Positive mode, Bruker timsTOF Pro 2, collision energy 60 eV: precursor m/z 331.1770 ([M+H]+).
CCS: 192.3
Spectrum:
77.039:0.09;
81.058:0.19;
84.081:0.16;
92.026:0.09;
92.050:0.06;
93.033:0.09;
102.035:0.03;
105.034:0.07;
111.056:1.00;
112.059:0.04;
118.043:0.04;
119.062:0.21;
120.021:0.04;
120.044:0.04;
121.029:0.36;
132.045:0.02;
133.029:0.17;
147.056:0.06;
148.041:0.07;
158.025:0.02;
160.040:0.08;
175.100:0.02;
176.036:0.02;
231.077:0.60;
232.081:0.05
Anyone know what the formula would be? C17H22N4O3
Annotation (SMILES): CCc1nc(COc2ccc(C(=O)NCC3CCCN3)cc2)no1
